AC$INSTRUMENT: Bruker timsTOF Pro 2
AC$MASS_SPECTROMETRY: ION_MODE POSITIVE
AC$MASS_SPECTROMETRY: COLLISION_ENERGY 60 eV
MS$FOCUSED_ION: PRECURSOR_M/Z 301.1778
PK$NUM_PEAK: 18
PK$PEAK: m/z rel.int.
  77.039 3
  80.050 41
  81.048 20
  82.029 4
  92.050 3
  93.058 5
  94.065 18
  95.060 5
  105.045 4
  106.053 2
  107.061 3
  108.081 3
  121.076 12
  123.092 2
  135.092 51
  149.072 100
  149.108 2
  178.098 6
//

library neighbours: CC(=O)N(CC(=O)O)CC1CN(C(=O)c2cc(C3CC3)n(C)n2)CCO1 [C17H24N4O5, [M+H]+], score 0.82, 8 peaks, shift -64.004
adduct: [M+NH4]+
formula: C15H17N5O
precursor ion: C15H21N6O+
name: 3-({[(2R,3S)-2-(1-methyl-1H-imidazol-2-yl)oxolan-3-yl]methyl}amino)pyridine-4-carbonitrile
smiles: Cn1ccnc1C1OCCC1CNc1cnccc1C#N
